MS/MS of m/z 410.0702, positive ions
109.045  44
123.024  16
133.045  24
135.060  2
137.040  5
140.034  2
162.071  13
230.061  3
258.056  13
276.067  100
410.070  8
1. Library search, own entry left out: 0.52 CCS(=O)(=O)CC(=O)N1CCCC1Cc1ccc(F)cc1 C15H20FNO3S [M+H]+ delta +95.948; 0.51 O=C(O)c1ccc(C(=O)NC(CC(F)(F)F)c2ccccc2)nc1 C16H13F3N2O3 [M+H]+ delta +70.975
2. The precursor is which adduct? [M+H]+
3. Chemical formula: C21H13ClFN3O3
4. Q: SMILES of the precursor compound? O=C(Cn1cccc(-c2nc(-c3ccccc3Cl)no2)c1=O)c1ccc(F)cc1
5. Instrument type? Orbitrap ID-X
6. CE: merged NCE 20/30/60
